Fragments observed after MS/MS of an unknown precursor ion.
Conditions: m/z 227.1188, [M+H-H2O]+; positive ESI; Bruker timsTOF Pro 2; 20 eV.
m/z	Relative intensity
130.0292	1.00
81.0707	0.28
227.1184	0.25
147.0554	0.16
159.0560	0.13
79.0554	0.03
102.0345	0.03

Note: [M+H-H2O]+ assumed; M = 227.1188 + 17.0033 = 244.1221 Da.
Entry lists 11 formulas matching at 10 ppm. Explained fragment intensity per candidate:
C6H18ClFN6O +2.6 ppm, 69%
C12H21O3P -3.0 ppm, 19%
C14H16N2O2 +3.7 ppm, 100%
C13H21ClO2 -3.8 ppm, 19%
C9H16F4N2O +9.1 ppm, 27%
Formula C14H16N2O2 matches the most product ion signal (+3.7 ppm, 8 rings plus double bonds).
Fragments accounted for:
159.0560 C9H7N2O+, loss of C5H8
147.0554 C8H7N2O+, loss of C6H8
130.0292 C8H4NO+, loss of C6H11N
102.0345 C7H4N+, loss of C7H11NO
81.0707 C6H9+, loss of C8H6N2O
79.0554 C6H7+, loss of C8H8N2O
Proposed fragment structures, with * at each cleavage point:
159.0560 *CNC(=O)c1cccc(C#N)c1
147.0554 *NC(=O)c1cccc(C#N)c1
130.0292 *C(=O)c1cccc(C#N)c1
102.0345 *c1cccc(C#N)c1
The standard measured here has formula C14H16N2O2 and structure N#Cc1cccc(C(=O)NCC2(CO)CCC2)c1.
